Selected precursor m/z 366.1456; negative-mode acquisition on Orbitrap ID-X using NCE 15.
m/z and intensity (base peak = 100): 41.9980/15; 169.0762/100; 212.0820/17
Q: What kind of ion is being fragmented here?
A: [M+HCOO]-
Q: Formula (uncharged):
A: C19H19N3O2
Q: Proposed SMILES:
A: CC(NC(=O)OCc1ccccc1)c1ncc(-c2ccccc2)[nH]1
